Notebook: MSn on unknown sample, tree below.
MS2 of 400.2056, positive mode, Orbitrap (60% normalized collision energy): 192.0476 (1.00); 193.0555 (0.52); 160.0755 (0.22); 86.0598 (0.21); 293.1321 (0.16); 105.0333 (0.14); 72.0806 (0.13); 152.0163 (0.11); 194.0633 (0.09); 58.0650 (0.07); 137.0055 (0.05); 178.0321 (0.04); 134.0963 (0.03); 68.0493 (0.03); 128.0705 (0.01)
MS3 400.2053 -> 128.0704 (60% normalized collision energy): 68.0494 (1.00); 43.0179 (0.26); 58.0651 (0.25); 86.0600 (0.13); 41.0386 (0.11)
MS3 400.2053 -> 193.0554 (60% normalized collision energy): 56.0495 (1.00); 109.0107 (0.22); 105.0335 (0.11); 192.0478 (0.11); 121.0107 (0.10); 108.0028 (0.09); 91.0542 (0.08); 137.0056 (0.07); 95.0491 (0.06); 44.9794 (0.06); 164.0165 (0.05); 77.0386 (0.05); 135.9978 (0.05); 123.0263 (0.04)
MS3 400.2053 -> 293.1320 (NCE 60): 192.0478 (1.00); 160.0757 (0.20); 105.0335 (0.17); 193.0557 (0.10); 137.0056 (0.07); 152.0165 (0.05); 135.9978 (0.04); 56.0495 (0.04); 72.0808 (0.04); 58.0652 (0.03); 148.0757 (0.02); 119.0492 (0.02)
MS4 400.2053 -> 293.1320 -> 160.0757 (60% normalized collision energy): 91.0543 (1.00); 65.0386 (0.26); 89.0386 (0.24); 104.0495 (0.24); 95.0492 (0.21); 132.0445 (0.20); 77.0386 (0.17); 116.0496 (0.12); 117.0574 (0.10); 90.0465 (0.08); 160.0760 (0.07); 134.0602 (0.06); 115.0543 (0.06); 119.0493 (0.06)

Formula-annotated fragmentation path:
C22H30N3O2S+ -(C12H19N2O)-> C10H11NOS+
C22H30N3O2S+ -(C7H9N)-> C15H21N2O2S+ -(C5H11NOS)-> C10H10NO+
1. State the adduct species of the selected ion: [M+H]+
2. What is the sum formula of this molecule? C22H29N3O2S
3. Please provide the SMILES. CC(C)NC(=O)CSc1ccccc1C(=O)N(C)CCN(C)c1ccccc1
